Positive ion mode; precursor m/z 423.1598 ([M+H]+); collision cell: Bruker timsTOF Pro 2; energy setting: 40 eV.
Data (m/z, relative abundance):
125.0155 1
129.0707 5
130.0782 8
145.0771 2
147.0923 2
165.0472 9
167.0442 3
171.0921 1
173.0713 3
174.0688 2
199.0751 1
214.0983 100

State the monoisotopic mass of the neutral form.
422.1510
Ion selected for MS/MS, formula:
C23H24ClN4O2+
Propose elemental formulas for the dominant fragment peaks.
214.0983 C12H12N3O+, 165.0472 C10H10Cl+, 130.0782 C10H10+, 129.0707 C10H9+
m/z 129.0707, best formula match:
C10H9+
Identify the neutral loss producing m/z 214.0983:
C11H12ClNO
Give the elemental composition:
C23H23ClN4O2
DBE:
14
Contained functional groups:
amide, benzene ring, pyrazole, aryl chloride
SMILES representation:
Cc1ccc(-n2nc(C)cc2NC(=O)C(=O)NC(c2ccc(Cl)cc2)C2CC2)cc1
